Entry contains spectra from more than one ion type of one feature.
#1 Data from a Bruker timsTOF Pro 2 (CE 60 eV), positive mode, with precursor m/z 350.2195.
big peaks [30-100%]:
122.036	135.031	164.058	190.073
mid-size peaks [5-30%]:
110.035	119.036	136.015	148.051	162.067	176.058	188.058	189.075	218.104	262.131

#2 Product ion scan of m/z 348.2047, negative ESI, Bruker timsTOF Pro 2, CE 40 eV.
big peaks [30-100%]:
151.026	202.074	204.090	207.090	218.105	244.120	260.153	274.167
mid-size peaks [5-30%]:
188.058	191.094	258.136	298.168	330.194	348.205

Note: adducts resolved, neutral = 349.2122 from 350.2195 as [M+H]+, 349.2120 from 348.2047 as [M-H]-.
- what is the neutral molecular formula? C17H27N5O3
- Product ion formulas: from the [M+H]+ precursor, 190.073 C8H8N5O+; 188.058 C8H6N5O+; 176.058 C7H6N5O+; 164.058 C6H6N5O+; 135.031 C5H3N4O+
- Please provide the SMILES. COCC1CN(c2nc3c(cnn3C(C)(C)C)c(=O)[nH]2)CC(C)(C)O1
